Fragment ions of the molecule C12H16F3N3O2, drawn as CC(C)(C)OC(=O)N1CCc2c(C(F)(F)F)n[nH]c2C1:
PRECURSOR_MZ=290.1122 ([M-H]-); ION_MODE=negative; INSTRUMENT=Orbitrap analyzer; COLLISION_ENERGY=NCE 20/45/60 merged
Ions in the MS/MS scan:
148.0247:50[C5H3F3N2-] 161.0324:74[C6H4F3N2-] 170.0528:99[C7H6F2N3-] 188.0432:823[C7H5F3N3-] 190.0589:801[C7H7F3N3-] 234.0488:96 290.1118:999[C12H15F3N3O2-]
